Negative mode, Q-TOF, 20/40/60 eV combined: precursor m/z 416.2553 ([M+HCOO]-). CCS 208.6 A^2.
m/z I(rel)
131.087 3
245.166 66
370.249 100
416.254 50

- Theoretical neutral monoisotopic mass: 371.2573
- Formulas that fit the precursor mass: C22H33N3O2 (-0.5 ppm), C12H31F2N9O2 (+0.6 ppm), C16H35F2N3O4 (-6.6 ppm), C19H37N3O2S (-9.6 ppm); 20 CHNOPSFCl formulas within 10 ppm
- Neutral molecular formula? C22H33N3O2
- Functional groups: amide, urea, benzene ring
- SMILES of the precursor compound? O=C(CCCNC(=O)NC1CCCCC1)NCC1(c2ccccc2)CCC1
